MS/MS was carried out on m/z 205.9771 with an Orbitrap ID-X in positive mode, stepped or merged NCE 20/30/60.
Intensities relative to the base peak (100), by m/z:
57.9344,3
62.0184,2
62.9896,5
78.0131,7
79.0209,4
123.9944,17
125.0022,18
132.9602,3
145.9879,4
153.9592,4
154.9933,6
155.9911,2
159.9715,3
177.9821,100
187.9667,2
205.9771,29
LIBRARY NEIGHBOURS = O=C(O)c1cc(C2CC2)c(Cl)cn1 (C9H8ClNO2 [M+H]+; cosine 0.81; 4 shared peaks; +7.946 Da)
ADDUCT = [M+H]+
FORMULA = C7H5Cl2NO2
FRAGMENTS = 177.9821 C6H6Cl2NO+, 125.0022 C6H4ClN+, 123.9944 C6H3ClN+
SMILES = O=C(O)Cc1ncc(Cl)cc1Cl
